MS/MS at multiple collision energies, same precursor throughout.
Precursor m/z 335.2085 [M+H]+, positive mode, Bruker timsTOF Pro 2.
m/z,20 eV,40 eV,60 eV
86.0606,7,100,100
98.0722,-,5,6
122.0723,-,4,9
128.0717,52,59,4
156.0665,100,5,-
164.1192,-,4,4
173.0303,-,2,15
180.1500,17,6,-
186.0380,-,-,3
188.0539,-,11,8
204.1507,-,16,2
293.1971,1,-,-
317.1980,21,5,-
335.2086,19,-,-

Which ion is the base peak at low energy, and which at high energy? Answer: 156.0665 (C7H10NO3+) and 86.0606 (C4H8NO+), respectively.
1. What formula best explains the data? C17H26N4O3
2. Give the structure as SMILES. CC(=O)N1CCOCC1C(=O)Nc1cc(C)n(C2CCCCC2)n1
